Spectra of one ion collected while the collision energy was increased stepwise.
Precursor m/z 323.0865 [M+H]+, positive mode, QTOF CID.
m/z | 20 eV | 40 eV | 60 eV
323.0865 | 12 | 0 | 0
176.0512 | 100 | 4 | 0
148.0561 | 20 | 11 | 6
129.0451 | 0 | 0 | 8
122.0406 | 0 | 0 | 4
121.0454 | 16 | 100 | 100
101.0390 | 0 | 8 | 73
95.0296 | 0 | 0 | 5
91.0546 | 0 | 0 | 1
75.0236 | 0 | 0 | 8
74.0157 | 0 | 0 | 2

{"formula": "C15H15FN2O3S", "smiles": "C#CCN(Cc1coc(-c2ccc(F)cc2)n1)S(=O)(=O)CC", "name": "N-{[2-(4-fluorophenyl)-1,3-oxazol-4-yl]methyl}-N-(prop-2-yn-1-yl)ethane-1-sulfonamide"}
